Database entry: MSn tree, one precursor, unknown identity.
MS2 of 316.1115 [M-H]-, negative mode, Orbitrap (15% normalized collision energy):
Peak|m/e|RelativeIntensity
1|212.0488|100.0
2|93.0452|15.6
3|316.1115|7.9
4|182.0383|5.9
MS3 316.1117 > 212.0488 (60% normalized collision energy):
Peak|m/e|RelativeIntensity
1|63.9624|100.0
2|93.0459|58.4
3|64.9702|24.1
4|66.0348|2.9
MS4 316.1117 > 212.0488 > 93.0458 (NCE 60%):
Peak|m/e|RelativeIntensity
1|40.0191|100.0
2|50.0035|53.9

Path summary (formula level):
C16H18N3O2S- -(C8H8)-> C8H10N3O2S- -(C3H5NO2S)-> C5H5N2-
1. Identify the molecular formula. C16H19N3O2S
2. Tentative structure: O=S(=O)(CCc1ccccc1)NC1CN(c2ccccn2)C1
3. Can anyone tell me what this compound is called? 2-phenyl-N-[1-(pyridin-2-yl)azetidin-3-yl]ethane-1-sulfonamide
